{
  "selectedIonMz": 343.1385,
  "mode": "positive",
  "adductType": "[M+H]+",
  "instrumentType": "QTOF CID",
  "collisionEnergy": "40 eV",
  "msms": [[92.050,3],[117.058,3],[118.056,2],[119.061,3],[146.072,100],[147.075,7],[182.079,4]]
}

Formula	C15H17F3N4O2
Fragments	182.079 C7H11F3NO+
Groups	amide, pyridine, morpholine, pyrazole, trifluoromethyl
Smiles	Cc1nn(CC(=O)N2CCOC(C(F)(F)F)C2C)c2ncccc12
